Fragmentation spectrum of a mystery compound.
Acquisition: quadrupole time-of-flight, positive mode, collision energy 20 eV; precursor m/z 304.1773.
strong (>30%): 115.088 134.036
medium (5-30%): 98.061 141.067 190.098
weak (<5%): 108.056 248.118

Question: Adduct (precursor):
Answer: [M+H]+
Question: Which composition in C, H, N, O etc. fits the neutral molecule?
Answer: C15H21N5O2
Question: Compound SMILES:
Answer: CC(C)(C)n1cc(C#N)cc1NC(=O)NCC1CCC(=O)N1
